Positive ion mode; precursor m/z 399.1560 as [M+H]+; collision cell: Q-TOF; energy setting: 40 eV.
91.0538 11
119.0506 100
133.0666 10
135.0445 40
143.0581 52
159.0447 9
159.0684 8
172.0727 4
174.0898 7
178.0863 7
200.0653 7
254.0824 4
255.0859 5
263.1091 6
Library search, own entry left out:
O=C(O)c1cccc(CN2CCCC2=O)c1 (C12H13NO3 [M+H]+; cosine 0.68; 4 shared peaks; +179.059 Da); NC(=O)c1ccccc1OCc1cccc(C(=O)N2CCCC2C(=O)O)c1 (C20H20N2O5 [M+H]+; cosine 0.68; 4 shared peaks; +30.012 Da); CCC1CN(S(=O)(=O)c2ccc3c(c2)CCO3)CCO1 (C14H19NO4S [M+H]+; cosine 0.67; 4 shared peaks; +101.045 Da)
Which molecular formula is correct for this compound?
C21H22N2O6
Signature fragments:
91.0538 = benzyl/tropylium
Q: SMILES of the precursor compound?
c1ccc(C(N)=O)c(OCc2cccc(C(=O)N3CCOC(CC(=O)O)C3)c2)c1
